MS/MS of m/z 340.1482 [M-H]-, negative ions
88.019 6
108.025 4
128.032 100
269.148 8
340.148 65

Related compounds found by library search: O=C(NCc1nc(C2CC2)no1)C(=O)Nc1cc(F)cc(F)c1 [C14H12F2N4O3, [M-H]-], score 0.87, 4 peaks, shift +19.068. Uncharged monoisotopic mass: 341.1551. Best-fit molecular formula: C16H21F2N3O3. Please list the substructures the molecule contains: amide; alcohol; tertiary amine; benzene ring; piperidine; aryl fluoride. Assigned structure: O=C(NCCCN1CCC(O)CC1)C(=O)Nc1ccc(F)c(F)c1. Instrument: Bruker timsTOF Pro 2. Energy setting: 20/40/60 eV combined. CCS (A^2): 180.5.
